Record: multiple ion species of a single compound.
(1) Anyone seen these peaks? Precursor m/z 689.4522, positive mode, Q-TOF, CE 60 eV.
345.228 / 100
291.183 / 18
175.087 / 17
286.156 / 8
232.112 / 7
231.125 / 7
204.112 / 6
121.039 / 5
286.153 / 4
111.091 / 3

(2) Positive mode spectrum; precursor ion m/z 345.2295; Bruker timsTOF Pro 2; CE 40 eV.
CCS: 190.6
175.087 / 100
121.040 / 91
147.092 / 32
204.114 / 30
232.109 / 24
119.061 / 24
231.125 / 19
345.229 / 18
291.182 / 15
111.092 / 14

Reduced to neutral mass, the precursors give 344.2225 from 689.4522 as [2M+H]+, 344.2222 from 345.2295 as [M+H]+.
Which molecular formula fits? C19H28N4O2. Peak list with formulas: from the [2M+H]+ precursor, 345.228 C19H29N4O2+, 291.183 C15H23N4O2+, 286.156 C16H20N3O2+, 231.125 C12H15N4O+, 175.087 C10H11N2O+. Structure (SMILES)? CC(C)NC(=O)C1CCCN(C(=O)c2ccnc(NC3CCC3)c2)C1. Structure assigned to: (3S)-1-[2-(cyclobutylamino)pyridine-4-carbonyl]-N-(propan-2-yl)piperidine-3-carboxamide.
